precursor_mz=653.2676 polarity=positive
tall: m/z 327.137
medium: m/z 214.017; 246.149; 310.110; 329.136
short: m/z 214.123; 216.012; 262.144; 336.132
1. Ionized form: [2M+H]+
2. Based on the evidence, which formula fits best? C15H22N2O4S
3. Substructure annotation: amide; methoxy; sulfonamide; benzene ring; piperidine
4. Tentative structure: c1cc(S(N)(=O)=O)cc(C(=O)N2CC(C)CC(C)C2)c1OC
5. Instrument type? Bruker timsTOF Pro 2
6. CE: stepped 20/40/60 eV
7. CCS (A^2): 236.7
